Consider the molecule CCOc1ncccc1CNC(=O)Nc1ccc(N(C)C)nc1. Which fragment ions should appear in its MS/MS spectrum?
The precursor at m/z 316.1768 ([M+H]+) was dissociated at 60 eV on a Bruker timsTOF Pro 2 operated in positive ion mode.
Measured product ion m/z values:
80.0502 (0.056) 92.0377 (0.031) 94.0532 (0.037) 95.0611 (0.113) 108.0451 (0.076) 119.0244 (0.033) 120.0324 (0.238) 121.0401 (1.000) 122.0728 (0.032) 123.0795 (0.051) 148.0511 (0.182) 149.0587 (0.421) 162.0669 (0.108) 164.0824 (0.215)
Ion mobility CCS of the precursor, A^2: 183.3
